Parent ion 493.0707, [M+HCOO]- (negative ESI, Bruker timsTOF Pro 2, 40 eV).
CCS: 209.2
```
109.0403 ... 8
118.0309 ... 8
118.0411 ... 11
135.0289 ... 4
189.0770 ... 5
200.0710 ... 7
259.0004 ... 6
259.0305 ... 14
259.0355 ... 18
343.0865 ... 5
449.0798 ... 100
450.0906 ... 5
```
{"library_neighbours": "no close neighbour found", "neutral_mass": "448.0721", "formula": "C18H17ClN6O4S", "precursor_ion": "C19H18ClN6O6S-", "fragments": "449.0798 C18H18ClN6O4S-, 118.0411 C6H4N3-, 109.0403 C5H5N2O-", "smiles": "NC(=O)c1cnn2c(C(=O)N3CCN(S(=O)(=O)c4ccccc4Cl)CC3)ccnc12"}
